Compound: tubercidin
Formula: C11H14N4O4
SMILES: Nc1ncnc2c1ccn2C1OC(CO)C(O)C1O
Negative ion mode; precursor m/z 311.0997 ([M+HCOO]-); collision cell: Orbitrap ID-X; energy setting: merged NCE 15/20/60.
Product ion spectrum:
m/z | 44.9977 | 91.0298 | 133.0516 | 265.0933
rel_int | 100 | 5 | 43 | 58
annotation | - | - | C6H5N4- | C11H13N4O4-
